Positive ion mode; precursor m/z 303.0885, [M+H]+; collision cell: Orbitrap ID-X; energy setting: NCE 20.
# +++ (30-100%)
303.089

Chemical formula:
C12H13F3N4S
Give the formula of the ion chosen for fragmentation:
C12H14F3N4S+
Rings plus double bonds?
7
